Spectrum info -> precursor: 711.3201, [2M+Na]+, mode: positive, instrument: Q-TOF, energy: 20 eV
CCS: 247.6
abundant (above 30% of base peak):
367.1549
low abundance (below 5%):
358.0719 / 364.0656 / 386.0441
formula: C18H21FN4O2
